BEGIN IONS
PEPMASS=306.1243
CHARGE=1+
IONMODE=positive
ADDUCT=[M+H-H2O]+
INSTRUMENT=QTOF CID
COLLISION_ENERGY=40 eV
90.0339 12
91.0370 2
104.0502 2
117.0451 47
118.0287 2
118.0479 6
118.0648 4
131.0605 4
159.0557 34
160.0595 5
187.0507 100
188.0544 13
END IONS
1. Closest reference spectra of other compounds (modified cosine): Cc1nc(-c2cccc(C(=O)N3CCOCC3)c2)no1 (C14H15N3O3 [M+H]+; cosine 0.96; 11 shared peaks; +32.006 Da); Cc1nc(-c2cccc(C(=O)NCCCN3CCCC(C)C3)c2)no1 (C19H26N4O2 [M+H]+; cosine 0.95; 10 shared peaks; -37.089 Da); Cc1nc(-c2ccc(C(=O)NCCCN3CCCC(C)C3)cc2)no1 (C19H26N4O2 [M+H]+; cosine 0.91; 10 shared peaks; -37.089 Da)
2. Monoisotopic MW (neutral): 323.1270
3. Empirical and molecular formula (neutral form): C18H17N3O3
4. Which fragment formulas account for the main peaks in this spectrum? 187.0507 C10H7N2O2+; 159.0557 C9H7N2O+; 131.0605 C8H7N2+; 118.0648 C8H8N+; 117.0451 C7H5N2+; 90.0339 C6H4N+
5. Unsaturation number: 12
6. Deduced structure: Cc1nc(-c2cccc(C(=O)NCc3ccccc3CO)c2)no1
